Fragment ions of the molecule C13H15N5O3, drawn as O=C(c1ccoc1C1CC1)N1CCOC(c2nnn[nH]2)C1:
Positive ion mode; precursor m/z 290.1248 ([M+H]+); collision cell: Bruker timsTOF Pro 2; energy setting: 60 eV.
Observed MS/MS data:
| m/z | rel. int. | ion |
|---|---|---|
| 77.0394 | 100 | C6H5+ |
| 79.0550 | 35 | C6H7+ |
| 107.0497 | 23 | C7H7O+ |
CCS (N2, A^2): 164.1
